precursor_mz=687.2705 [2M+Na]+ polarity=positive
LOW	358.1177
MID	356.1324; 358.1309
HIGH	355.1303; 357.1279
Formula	C17H21ClN4O
Instrument	Bruker timsTOF Pro 2
Collision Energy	20 eV
Ccs	278.6
